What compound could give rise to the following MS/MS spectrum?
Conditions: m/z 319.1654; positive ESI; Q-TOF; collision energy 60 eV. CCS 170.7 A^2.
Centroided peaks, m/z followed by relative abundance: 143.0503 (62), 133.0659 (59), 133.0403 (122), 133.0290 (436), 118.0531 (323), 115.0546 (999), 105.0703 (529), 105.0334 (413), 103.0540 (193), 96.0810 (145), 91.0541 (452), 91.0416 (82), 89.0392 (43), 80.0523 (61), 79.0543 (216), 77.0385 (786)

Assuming [M+H]+, what neutral mass results? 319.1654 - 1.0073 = 318.1581 Da.
Formula: C17H22N2O4, +0.5 ppm, RDBE 8 (one of 34 candidates at 10 ppm).
Assigned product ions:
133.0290 C8H5O2+, loss of C9H18N2O2
115.0546 C9H7+, loss of C8H16N2O4
105.0703 C8H9+, loss of C9H14N2O4
105.0334 C7H5O+, loss of C10H18N2O3; benzoyl
103.0540 C8H7+, loss of C9H16N2O4
96.0810 C6H10N+, loss of C11H13NO4
91.0541 C7H7+, loss of C10H16N2O4
79.0543 C6H7+, loss of C11H16N2O4
77.0385 C6H5+, loss of C11H18N2O4; phenyl
It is 2-[1-(2-cyclopropoxybenzoyl)-3-hydroxypiperidin-3-yl]acetamide, C17H22N2O4; SMILES string NC(=O)CC1(O)CCCN(C(=O)c2ccccc2OC2CC2)C1.
Isomers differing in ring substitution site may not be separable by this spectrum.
